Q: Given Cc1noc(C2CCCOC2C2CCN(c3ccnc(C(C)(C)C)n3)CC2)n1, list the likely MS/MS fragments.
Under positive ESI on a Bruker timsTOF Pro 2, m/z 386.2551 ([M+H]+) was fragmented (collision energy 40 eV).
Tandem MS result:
- strong [30-100%]: 386.2557
- medium [5-30%]: 164.1188; 230.1658; 329.2343; 330.2176; 345.2289
- weak [0-5%]: 152.1188; 216.1502; 274.1919; 302.1867; 302.2231; 312.2080
Collision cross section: 201.4
